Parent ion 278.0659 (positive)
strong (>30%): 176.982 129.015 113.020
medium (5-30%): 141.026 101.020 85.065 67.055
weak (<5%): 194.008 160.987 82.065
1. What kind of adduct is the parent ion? [M+H]+
2. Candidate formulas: C9H7F4N5O (-0.2 ppm), C11H13F2NO3S (+0.7 ppm), C8H11F4NO5 (+4.6 ppm), C7H12F4N3O2P (-6.1 ppm), C7H13F2NO8 (-8.3 ppm); 36 CHNOPSFCl formulas within 10 ppm
3. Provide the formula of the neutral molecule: C11H13F2NO3S
4. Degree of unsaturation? 5
5. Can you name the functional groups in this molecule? sulfonamide, benzene ring, aryl fluoride
6. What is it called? 2,6-difluoro-N-[(oxolan-2-yl)methyl]benzene-1-sulfonamide
7. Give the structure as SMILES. O=S(=O)(NCC1CCCO1)c1c(F)cccc1F
8. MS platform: Bruker timsTOF Pro 2
9. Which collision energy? 40 eV
10. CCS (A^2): 151.9
